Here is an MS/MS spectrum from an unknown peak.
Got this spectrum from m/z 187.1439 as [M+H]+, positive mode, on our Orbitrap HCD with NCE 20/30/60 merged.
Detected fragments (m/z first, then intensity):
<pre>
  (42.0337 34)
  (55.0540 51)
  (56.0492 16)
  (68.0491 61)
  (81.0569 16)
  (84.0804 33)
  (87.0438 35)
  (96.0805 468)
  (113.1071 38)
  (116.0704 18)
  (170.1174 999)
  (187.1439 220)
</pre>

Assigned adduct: [M+H]+. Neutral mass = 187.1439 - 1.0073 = 186.1366 Da.
Searching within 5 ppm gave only C9H18N2O2 (-1.1 ppm, RDBE 2), so the assignment is unambiguous.
Main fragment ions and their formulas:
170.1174 C9H16NO2+, loss of ammonia (H3N)
113.1071 C6H13N2+, loss of C3H6O2
96.0805 C6H10N+, loss of C3H9NO2
87.0438 C4H7O2+, loss of C5H12N2
68.0491 C4H6N+, loss of C5H13NO2
55.0540 C4H7+, loss of C5H12N2O2
42.0337 C2H4N+, loss of C7H15NO2
Matched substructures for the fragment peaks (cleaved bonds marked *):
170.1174 *C1CCCN(CCC(=O)OC)C1
113.1071 *CN1CCCC(N)C1
96.0805 *CN1CCCC(*)C1
87.0438 *CCC(=O)OC
Annotation: COC(=O)CCN1CCCC(N)C1, C9H18N2O2
Isomers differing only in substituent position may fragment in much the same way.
